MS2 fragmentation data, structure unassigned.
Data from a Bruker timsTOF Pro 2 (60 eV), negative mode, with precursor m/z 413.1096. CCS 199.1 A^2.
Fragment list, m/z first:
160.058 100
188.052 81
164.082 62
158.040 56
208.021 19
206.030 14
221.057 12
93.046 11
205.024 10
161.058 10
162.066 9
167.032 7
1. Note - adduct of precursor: [M-H]-
2. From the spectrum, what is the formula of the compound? C20H19FN4O3S
3. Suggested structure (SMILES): Cc1sc(=O)n(CC(=O)Nc2cc(C(=O)N(C)C)ccn2)c1-c1ccc(F)cc1
